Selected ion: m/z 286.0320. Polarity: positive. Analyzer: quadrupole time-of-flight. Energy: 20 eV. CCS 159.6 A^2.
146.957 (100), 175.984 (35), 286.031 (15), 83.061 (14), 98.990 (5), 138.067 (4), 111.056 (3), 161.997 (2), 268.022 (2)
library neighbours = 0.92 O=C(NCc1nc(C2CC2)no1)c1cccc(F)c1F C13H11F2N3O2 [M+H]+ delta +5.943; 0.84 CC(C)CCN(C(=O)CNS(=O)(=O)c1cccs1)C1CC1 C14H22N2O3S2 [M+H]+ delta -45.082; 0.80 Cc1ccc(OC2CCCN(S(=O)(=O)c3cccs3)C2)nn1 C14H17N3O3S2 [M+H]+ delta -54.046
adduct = [M+H]+
formula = C10H11N3O3S2
rdbe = 7
groups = sulfonamide; thiophene
smiles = O=S(=O)(NCc1nc(C2CC2)no1)c1cccs1
